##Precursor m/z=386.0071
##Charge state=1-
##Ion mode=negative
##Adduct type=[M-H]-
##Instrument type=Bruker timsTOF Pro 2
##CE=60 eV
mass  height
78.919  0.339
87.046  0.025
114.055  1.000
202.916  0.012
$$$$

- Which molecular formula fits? C15H18BrNO4S
- Identify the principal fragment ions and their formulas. 114.055 C5H8NO2-, 78.919 Br-
- Connectivity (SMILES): C(=O)(O)C1CCCN1C(=O)CCCS(=O)c1ccc(Br)cc1
